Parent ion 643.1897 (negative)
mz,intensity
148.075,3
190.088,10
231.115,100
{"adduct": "[2M-H]-", "formula": "C15H18N2O4S", "precursor_ion": "C30H35N4O8S2-", "fragments": "231.115 C13H15N2O2-; 190.088 C11H12NO2-", "groups": "carboxylic acid, amide, thioether, benzene ring", "smiles": "CC(=O)NCc1ccc(C(=O)NC2(C(=O)O)CCSC2)cc1", "instrument": "Bruker timsTOF Pro 2", "collision_energy": "60 eV", "ccs": "243.5"}
